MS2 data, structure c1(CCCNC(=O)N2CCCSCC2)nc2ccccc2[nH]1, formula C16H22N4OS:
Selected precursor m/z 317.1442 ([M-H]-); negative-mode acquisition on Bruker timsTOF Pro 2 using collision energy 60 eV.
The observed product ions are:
116.0522(5),130.0533(100),143.0617(25),145.0762(3),157.0767(42),172.0869(5),174.1032(68)
